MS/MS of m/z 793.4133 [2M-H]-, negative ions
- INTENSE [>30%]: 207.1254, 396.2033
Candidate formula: C21H27N5O3
Fragment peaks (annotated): 396.2033 C21H26N5O3-; 207.1254 C10H15N4O-
Predicted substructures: urea, benzene ring, pyrrolidine
Please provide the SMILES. Cn1c(C2C(C3CC3)CCN2C(=O)NCc2ccc3c(c2)COCC3)n[nH]c1=O
Instrument: Bruker timsTOF Pro 2
Collision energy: 40 eV
Collision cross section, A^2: 269.1
